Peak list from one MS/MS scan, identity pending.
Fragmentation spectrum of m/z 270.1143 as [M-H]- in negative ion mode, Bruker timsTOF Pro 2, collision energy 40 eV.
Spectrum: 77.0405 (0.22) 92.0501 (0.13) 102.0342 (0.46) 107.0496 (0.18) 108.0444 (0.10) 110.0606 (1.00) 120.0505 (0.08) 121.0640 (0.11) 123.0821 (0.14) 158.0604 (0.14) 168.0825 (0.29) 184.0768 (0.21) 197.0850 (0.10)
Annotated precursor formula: C16H16NO3-
What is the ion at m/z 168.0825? C12H10N-
Determine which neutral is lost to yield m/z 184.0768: C4H6O2
What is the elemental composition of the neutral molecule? C16H17NO3
RDBE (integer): 9
Proposed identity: 3-[(1-phenylcyclopropyl)carbamoyl]bicyclo[1.1.1]pentane-1-carboxylic acid
SMILES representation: c1ccc(C2(NC(=O)C34CC(C(=O)O)(C3)C4)CC2)cc1
